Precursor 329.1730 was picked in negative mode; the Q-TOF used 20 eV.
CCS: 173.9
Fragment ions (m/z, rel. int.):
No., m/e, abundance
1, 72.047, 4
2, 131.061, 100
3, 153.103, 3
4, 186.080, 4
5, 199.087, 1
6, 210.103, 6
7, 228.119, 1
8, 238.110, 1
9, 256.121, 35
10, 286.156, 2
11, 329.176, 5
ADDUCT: [M-H]-
NEUTRAL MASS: 330.1804
FORMULA: C16H22N6O2
FRAGMENTS: 256.121 C13H14N5O-, 186.080 C9H8N5-, 72.047 C3H6NO-
RDBE: 9
SMILES: CNC(=O)CC1(O)CCCN(c2nnnn2-c2ccc(C)cc2)C1
NAME: 2-{3-hydroxy-1-[1-(4-methylphenyl)-1H-1,2,3,4-tetrazol-5-yl]piperidin-3-yl}-N-methylacetamide
